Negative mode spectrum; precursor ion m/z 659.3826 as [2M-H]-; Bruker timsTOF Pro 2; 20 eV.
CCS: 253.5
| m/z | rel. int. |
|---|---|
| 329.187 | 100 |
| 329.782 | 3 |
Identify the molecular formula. C19H26N2O3. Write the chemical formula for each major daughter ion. 329.187 C19H25N2O3-.
